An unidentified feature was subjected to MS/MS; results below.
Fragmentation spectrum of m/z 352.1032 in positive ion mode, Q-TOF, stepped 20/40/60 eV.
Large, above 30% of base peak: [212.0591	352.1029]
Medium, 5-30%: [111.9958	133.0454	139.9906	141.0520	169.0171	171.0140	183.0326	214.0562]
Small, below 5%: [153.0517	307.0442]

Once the [M+H]+ adduct is accounted for, M = 352.1032 - 1.0073 = 351.0959 Da.
Of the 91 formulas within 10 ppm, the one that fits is C17H16ClF2N3O (+2.6 ppm, RDBE 10).
Identify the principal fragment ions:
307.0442 C15H10ClF2N2O+, loss of dimethylamine or ethylamine (C2H7N)
212.0591 C9H11ClN3O+, loss of C8H6F2
183.0326 C8H8ClN2O+, loss of C9H9F2N
169.0171 C7H6ClN2O+, loss of C10H11F2N
153.0517 C9H7F2+, loss of C8H10ClN3O
141.0520 C8H7F2+, loss of C9H10ClN3O
139.9906 C6H3ClNO+, loss of C11H14F2N2
Compound: CN(C)C(=O)c1cnc(N2CCc3c(F)ccc(F)c3C2)c(Cl)c1; Formula: C17H16ClF2N3O
